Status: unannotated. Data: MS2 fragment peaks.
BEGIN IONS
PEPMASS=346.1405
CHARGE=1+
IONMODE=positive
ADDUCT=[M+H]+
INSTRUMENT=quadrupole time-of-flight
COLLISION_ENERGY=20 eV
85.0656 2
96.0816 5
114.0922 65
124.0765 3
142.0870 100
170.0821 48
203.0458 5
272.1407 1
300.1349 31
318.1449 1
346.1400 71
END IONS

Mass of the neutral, [M+H]+ basis: 346.1405 - 1.0073 = 345.1332 Da
Considering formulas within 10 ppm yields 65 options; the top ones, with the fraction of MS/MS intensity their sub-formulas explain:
C17H19N3O5 +2.2 ppm, 100%
C13H23F3NO4P +4.5 ppm, 100%
C15H16FN7O2 -5.0 ppm, 100%
Tied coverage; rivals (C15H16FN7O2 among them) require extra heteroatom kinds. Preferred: C17H19N3O5, +2.2 ppm, RDBE 10.
Annotated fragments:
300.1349 C16H18N3O3+, loss of formic acid (or H2O + CO) (CH2O2)
203.0458 C10H7N2O3+, loss of C7H13NO2
142.0870 C7H12NO2+, loss of C10H8N2O3
124.0765 C7H10NO+, loss of C10H10N2O4
114.0922 C6H12NO+, loss of C11H8N2O4
96.0816 C6H10N+, loss of C11H10N2O5
Parts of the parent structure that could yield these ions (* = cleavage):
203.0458 *c1nc(-c2ccc(C(=O)OC)cc2)no1
142.0870 *CN1CCCCC(O)C1=O
124.0765 *CN1CCCCC(*)C1=O
Conclusion: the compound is COC(=O)c1ccc(-c2noc(CN3CCCCC(O)C3=O)n2)cc1, formula C17H19N3O5.
Any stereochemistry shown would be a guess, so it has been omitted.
